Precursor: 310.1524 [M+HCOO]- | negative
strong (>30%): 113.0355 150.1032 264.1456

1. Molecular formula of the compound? C12H19N5O2
2. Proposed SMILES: CNC(=O)NCC(=O)N1CCC(c2cnc[nH]2)CC1
3. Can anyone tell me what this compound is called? 1-{2-[4-(1H-imidazol-4-yl)piperidin-1-yl]-2-oxoethyl}-3-methylurea
4. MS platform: Orbitrap ID-X
5. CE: 20% (normalized)
